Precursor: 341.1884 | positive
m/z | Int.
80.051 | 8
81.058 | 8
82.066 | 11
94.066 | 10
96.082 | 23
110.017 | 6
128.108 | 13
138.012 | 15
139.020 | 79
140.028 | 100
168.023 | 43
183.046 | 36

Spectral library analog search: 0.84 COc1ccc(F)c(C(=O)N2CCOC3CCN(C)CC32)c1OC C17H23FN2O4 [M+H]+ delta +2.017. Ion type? [M+H]+. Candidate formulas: C15H30F2N2S2 (-2.1 ppm), C17H25FN2O4 (+3.8 ppm), C12H26ClFN6O2 (+6.3 ppm), C22H25FO2 (-8.0 ppm), C10H22F2N8O3 (+8.3 ppm); 40 CHNOPSFCl formulas within 10 ppm. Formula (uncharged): C17H25FN2O4. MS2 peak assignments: 183.046 C9H8FO3+; 140.028 C7H5FO2+; 139.020 C7H4FO2+; 138.012 C7H3FO2+; 128.108 C7H14NO+; 96.082 C6H10N+; 82.066 C5H8N+; 81.058 C5H7N+. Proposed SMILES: COc1ccc(F)c(C(=O)N(C)CC2CC(OC)CN2C)c1OC. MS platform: Bruker timsTOF Pro 2. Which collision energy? 60 eV.
